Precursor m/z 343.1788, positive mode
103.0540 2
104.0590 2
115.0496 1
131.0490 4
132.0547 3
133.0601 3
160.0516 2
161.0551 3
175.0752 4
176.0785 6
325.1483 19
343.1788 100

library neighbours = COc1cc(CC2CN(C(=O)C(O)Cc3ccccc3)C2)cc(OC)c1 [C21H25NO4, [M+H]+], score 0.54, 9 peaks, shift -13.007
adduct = [M+Na]+
formula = C18H25FN2O2
precursor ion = C18H25FN2NaO2+
fragments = 132.0547 C7H9NaO+
groups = amide, lactam, benzene ring, aryl fluoride
smiles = CC(C)C(=O)NCC(Cc1cccc(F)c1)N1CCCCC1=O
instrument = Orbitrap ID-X, MSn scans merged into one pseudo-MS2
collision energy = merged NCE 20/40/45/60
